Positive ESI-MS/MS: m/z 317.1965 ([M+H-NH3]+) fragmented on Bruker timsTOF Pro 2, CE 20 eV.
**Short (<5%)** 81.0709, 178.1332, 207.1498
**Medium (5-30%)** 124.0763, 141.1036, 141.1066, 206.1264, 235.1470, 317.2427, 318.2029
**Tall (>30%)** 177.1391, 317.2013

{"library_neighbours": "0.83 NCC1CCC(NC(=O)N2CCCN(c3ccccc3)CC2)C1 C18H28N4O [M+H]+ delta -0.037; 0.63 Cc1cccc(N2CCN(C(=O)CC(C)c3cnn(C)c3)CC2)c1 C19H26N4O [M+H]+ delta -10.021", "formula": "C17H27N5O2", "name": "3-{2-[(4-methyl-1H-pyrazol-1-yl)methyl]piperidine-1-carbonyl}piperidine-1-carboxamide", "smiles": "Cc1cnn(CC2CCCCN2C(=O)C2CCCN(C(N)=O)C2)c1"}
